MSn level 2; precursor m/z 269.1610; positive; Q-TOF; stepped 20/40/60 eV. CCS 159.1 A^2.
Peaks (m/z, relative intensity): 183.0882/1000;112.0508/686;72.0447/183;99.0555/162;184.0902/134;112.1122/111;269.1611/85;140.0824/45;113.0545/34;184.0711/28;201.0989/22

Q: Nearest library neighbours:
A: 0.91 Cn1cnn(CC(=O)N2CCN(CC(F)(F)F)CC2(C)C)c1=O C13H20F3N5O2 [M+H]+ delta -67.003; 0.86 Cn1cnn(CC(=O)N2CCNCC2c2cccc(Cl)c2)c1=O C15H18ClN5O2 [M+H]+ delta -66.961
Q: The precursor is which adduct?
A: [M+H]+
Q: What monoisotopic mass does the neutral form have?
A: 268.1535
Q: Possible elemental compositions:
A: C12H20N4O3 (+0.7 ppm), C10H22F2N4S (+1.5 ppm), C9H21FN4O4 (-3.6 ppm), C11H24O7 (+5.7 ppm), C12H20F4N2 (-9.5 ppm); 11 CHNOPSFCl formulas within 10 ppm
Q: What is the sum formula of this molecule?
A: C12H20N4O3
Q: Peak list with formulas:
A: 183.0882 C7H11N4O2+; 112.1122 C7H14N+; 112.0508 C4H6N3O+; 72.0447 C3H6NO+
Q: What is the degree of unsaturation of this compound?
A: 5
Q: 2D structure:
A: O=c1n(C)cnn1CC(=O)N1CCOCC1(C)CC
